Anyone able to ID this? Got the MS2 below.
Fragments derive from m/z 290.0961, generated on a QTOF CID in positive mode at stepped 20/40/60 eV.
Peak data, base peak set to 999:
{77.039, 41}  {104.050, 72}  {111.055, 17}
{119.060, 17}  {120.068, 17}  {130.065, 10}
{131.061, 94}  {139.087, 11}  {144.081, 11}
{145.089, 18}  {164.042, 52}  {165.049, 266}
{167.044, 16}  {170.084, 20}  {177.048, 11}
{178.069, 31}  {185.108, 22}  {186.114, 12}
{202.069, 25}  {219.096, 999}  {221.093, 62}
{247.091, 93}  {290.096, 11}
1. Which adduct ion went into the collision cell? [M+H-NH3]+
2. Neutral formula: C14H18N4O2S
3. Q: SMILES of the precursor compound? Cc1cc(C)c(C#N)c(SC(C(=O)NC(N)=O)C(C)C)n1
